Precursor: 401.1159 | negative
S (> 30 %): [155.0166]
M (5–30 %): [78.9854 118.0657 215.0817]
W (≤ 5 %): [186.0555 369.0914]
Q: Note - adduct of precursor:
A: [M-H]-
Q: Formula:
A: C20H22N2O5S
Q: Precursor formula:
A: C20H21N2O5S-
Q: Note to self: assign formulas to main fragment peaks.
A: 369.0914 C19H17N2O4S-; 215.0817 C12H11N2O2-; 186.0555 C11H8NO2-; 155.0166 C7H7O2S-; 118.0657 C8H8N-; 78.9854 CH3O2S-
Q: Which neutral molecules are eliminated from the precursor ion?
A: CH4O (methanol) to 369.0914
Q: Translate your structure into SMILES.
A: COc1ccc(S(C)(=O)=O)cc1C(=O)NC1CCN(Cc2ccccc2)C1=O
Q: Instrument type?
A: Orbitrap ID-X
Q: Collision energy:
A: 30% (normalized)
